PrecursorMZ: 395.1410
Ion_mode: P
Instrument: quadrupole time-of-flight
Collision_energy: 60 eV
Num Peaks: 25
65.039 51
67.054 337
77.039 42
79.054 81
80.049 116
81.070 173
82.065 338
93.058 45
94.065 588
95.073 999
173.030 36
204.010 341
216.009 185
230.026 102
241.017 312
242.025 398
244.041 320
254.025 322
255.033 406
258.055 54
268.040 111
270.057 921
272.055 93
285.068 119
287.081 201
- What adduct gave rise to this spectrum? [M+H]+
- Molecular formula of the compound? C20H21F3N2OS
- SMILES: O=C(CC1C=CCC1)N1CCC(c2nc3cc(C(F)(F)F)ccc3s2)CC1
